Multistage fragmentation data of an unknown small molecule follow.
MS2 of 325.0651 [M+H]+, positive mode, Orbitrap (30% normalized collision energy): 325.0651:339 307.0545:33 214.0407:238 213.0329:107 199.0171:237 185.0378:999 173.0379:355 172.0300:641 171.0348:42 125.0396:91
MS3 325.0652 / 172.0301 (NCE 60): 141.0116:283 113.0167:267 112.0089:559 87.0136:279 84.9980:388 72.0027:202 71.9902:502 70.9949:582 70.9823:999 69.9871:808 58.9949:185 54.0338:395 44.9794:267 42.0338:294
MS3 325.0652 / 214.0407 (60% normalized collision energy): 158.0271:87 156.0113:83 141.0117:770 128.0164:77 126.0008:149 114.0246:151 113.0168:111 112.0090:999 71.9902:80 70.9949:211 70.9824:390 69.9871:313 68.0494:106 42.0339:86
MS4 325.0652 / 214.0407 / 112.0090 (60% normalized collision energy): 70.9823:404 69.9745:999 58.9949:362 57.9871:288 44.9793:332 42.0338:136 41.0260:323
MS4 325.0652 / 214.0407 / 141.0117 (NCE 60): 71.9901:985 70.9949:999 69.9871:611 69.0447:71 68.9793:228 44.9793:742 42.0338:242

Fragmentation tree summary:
C14H14FN2O4S+, minus C8H6FO2 gives C6H8N2O2S+
C14H14FN2O4S+, minus C6H4FO gives C8H10N2O3S+, minus C4H6O3 gives C4H4N2S+
C14H14FN2O4S+, minus C6H4FO gives C8H10N2O3S+, minus C3H5O2 gives C5H5N2OS+
Formula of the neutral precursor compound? C14H13FN2O4S. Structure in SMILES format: COC(=O)c1sc(NC(=O)COc2ccccc2F)nc1C.
